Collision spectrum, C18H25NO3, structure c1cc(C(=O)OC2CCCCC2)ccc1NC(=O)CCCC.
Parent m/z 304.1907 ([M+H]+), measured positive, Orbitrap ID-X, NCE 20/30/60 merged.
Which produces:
| m/z | rel. int. | ion |
|---|---|---|
| 55.0541 | 285 | C4H7+ |
| 57.0699 | 230 | C4H9+ |
| 83.0851 | 287 | C6H11+ |
| 85.0649 | 35 | C5H9O+ |
| 94.0652 | 950 | C6H8N+ |
| 95.0494 | 50 | C6H7O+ |
| 98.0962 | 30 |  |
| 108.0442 | 20 | C6H6NO+ |
| 120.0448 | 52 | C7H6NO+ |
| 138.0548 | 142 | C7H8NO2+ |
| 178.1224 | 127 | C11H16NO+ |
| 222.1123 | 812 | C12H16NO3+ |
| 304.1901 | 999 | C18H26NO3+ |
